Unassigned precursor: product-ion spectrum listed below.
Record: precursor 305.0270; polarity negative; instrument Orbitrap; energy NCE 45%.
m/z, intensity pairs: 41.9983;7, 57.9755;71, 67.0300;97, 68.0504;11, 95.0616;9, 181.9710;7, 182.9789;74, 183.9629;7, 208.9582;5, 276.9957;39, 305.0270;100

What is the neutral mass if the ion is [M-H]-? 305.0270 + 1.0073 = 306.0343 Da.
Formula: C13H11ClN4OS, +0.2 ppm, RDBE 10 (one of 38 candidates at 5 ppm).
Explained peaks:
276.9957 C11H6ClN4OS-, loss of ethylene (C2H4)
182.9789 C7H4ClN2S-, loss of C6H6N2O
95.0616 C5H7N2-, loss of C8H3ClN2OS
67.0300 C3H3N2-, loss of C10H7ClN2OS
41.9983 CNO-, loss of C12H10ClN3S; cyanate
Candidate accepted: CCn1nccc1C(=O)Nc1nc2c(Cl)cccc2s1, C13H11ClN4OS.
